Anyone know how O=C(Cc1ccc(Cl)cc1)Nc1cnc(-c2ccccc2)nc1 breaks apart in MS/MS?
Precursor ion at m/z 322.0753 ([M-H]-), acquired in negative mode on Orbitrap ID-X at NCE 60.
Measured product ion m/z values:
picco 41.9980 int. 3 "CNO-"; picco 125.0155 int. 100; picco 143.0607 int. 8; picco 150.9947 int. 17; picco 170.0714 int. 80
